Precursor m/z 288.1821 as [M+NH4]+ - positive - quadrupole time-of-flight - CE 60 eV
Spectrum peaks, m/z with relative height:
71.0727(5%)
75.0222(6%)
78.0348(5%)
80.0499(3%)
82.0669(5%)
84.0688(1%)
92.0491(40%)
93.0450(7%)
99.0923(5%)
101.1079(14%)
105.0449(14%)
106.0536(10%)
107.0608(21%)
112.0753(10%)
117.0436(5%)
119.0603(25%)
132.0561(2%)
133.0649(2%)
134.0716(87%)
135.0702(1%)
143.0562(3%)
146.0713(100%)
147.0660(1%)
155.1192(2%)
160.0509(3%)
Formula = C15H18N4O
Smiles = C1CNC(c2ccc(O)cc2)CN1c1ncncc1C
Name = 4-[4-(5-methylpyrimidin-4-yl)piperazin-2-yl]phenol
